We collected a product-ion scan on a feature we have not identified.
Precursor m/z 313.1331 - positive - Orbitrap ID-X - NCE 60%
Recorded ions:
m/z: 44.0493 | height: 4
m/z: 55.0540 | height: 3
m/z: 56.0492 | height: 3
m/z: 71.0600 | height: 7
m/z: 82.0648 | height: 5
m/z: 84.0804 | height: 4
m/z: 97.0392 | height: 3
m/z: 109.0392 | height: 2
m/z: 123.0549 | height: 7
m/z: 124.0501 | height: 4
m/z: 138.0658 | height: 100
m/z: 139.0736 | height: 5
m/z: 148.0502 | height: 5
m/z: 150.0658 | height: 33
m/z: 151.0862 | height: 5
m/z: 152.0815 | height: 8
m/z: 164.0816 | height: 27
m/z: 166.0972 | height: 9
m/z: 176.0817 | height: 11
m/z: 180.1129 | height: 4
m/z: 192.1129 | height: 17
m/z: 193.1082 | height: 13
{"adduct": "[M+H]+", "formula": "C13H20N4O3S", "name": "N-[1-(6-methoxypyrimidin-4-yl)piperidin-4-yl]cyclopropanesulfonamide", "smiles": "O=S(=O)(NC1CCN(c2cc(OC)ncn2)CC1)C1CC1"}
